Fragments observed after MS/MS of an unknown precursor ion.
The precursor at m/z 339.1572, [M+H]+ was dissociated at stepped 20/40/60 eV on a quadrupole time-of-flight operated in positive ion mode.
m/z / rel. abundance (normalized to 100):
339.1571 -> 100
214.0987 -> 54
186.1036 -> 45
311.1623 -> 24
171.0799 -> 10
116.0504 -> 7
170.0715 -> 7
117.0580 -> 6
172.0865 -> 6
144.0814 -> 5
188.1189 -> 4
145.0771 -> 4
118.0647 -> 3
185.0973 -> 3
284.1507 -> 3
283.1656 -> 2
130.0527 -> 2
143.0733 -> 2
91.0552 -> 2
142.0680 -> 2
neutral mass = 338.1491
neutral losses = CO (carbon monoxide) to 311.1623
formula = C17H18N6O2
smiles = Cc1nn(C)c2nc(C3CC3)cc(C(=O)Nc3nccn(C)c3=O)c12
